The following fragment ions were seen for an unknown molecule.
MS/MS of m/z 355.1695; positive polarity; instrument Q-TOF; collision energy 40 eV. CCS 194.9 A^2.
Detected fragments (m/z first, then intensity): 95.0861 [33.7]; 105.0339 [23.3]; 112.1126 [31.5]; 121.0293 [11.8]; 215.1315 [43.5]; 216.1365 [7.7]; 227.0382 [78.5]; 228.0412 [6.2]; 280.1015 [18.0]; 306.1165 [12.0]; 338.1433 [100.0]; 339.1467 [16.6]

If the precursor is [M+H]+, then M = 355.1695 - 1.0073 = 354.1622 Da.
Neutral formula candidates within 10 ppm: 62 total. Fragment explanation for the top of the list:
C17H24ClFN4O -0.1 ppm, 91%
C16H24FN4O2P +0.4 ppm, 94%
C15H20F2N6O2 +1.8 ppm, 91%
C17H26N2O4S +2.5 ppm, 94%
C20H23ClN4 +3.1 ppm, 88%
Parsimony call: C17H26N2O4S (+2.5 ppm, RDBE 6) beats C16H24FN4O2P, which covers the fragments equally but needs more heteroatom kinds.
Interpretation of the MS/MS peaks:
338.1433 C17H24NO4S+, loss of ammonia (H3N)
280.1015 C14H18NO3S+, loss of C3H9NO
227.0382 C10H11O4S+, loss of C7H16N2
215.1315 C14H17NO+, loss of C3H10NO3S
112.1126 C7H14N+, loss of C10H13NO4S
105.0339 C7H5O+, loss of C10H22N2O3S; benzoyl
95.0861 C7H11+, loss of C10H16N2O4S
Substructure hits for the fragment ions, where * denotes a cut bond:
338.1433 *CC1C(C)CCCN1C(=O)c1ccc(S(=O)(=O)CCOC)cc1
227.0382 *C(=O)c1ccc(S(=O)(=O)CCOC)cc1
215.1315 *CC1C(C)CCCN1C(=O)c1ccc(*)cc1
105.0339 *C(=O)c1ccc(*)cc1
Identified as 1-{1-[4-(2-methoxyethanesulfonyl)benzoyl]-3-methylpiperidin-2-yl}methanamine (C17H26N2O4S); SMILES: c1cc(C(=O)N2CCCC(C)C2CN)ccc1S(=O)(=O)CCOC
